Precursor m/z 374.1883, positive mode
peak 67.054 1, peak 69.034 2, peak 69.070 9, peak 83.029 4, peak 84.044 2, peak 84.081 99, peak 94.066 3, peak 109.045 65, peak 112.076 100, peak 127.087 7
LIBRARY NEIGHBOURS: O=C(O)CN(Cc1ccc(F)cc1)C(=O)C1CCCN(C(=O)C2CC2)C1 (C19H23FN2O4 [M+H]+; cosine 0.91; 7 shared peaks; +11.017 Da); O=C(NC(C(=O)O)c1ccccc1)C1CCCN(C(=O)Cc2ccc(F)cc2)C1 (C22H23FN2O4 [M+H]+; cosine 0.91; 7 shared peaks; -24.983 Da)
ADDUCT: [M+H]+
FORMULA: C20H24FN3O3
GROUPS: amide, benzene ring, piperidine, aryl fluoride
SMILES: o1nc(CN(C)C(=O)C2CCCN(C(=O)Cc3ccc(F)cc3)C2)cc1C
INSTRUMENT: Bruker timsTOF Pro 2
COLLISION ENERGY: 60 eV
CCS: 176.2
